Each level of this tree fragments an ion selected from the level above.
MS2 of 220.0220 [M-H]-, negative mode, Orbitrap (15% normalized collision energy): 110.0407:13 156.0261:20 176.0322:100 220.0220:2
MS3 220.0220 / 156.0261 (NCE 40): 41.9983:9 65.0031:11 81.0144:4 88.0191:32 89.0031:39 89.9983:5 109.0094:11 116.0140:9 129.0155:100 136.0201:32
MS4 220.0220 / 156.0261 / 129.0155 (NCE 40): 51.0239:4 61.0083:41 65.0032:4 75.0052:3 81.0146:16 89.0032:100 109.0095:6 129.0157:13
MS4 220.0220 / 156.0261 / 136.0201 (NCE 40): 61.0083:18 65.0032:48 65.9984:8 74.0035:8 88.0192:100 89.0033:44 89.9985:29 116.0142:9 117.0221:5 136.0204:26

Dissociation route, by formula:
C8H5F3NO3-, minus CHFO2 gives C7H4F2NO-, minus CHN gives C6H3F2O-
C8H5F3NO3-, minus CHFO2 gives C7H4F2NO-, minus FH gives C7H3FNO-
{"formula": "C8H6F3NO3", "smiles": "O=C(O)Cn1cc(C(F)(F)F)ccc1=O"}
